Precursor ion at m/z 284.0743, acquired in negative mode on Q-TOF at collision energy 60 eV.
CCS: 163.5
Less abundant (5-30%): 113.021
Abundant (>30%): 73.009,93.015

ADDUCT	[M-H]-
FORMULA	C13H13F2NO4
SMILES	COC1(C(=O)O)CCN(C(=O)c2cc(F)cc(F)c2)C1
